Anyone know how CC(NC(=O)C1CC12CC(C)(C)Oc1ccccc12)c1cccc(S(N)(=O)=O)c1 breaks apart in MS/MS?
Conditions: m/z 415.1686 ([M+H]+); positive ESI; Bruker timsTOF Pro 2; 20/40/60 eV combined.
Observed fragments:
idx;m/z;abundance;assignment
1;103.0544;45;C8H7+
2;131.0495;75;C9H7O+
3;176.0711;100;C10H10NO2+
4;184.0429;79;C8H10NO2S+
5;187.1118;28;C13H15O+
6;215.1072;62;C14H15O2+
7;359.1068;69;C18H19N2O4S+
8;415.1699;61;C22H27N2O4S+
Collision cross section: 193.0
